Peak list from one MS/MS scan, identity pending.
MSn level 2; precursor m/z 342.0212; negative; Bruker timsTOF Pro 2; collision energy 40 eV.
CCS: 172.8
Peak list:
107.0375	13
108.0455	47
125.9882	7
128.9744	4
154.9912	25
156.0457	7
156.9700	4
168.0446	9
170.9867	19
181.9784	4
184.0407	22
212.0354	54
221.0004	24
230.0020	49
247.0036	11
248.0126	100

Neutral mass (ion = [M-H]-): 342.0212 + 1.0073 = 343.0285 Da.
Accurate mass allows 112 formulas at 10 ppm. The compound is C14H14ClNO5S (+1.0 ppm, 8 rings plus double bonds).
Product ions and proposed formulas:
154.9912 C7H4ClO2-, loss of C7H9NO3S
108.0455 C6H6NO-, loss of C8H7ClO4S
107.0375 C6H5NO-, loss of C8H8ClO4S
Substructure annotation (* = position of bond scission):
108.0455 *Nc1cccc(O)c1
107.0375 *Nc1cccc(O)c1
Answer: 4-chloro-N-(3-hydroxyphenyl)-2,5-dimethoxybenzene-1-sulfonamide; C14H14ClNO5S; COc1cc(S(=O)(=O)Nc2cccc(O)c2)c(OC)cc1Cl
